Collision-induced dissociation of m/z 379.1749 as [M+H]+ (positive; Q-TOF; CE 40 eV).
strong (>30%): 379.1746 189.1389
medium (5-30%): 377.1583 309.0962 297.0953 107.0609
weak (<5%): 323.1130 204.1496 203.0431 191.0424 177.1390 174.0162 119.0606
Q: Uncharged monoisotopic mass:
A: 378.1667
Q: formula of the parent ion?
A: C19H22F3N4O+
Q: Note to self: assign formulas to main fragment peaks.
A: 309.0962 C14H12F3N4O+; 189.1389 C12H17N2+; 107.0609 C6H7N2+
Q: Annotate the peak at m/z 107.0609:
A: C6H7N2+
Q: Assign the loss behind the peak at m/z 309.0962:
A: C5H10
Q: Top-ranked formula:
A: C19H21F3N4O
Q: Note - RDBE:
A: 10
Q: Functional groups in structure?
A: amide, aniline nitrogen, pyridine, trifluoromethyl
Q: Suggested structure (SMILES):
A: O=C(NCc1ccc(N2CCCCCC2)nc1)c1ccc(C(F)(F)F)nc1
